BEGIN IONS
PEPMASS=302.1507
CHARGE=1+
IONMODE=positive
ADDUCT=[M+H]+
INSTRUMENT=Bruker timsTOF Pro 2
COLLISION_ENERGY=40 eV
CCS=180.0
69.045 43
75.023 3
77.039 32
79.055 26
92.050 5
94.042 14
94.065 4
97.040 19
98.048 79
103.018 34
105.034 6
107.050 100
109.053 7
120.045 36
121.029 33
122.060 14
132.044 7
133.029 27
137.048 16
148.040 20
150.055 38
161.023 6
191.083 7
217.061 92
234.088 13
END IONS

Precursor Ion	C16H20N3O3+
Fragments	217.061 C11H9N2O3+; 107.050 C7H7O+; 98.048 C4H6N2O+
Formula	C16H19N3O3
Rdbe	9
Groups	amide; benzene ring
Smiles	Cc1noc(COc2ccc(C(=O)NC3CCCC3)cc2)n1
Name	N-cyclopentyl-4-[(3-methyl-1,2,4-oxadiazol-5-yl)methoxy]benzamide
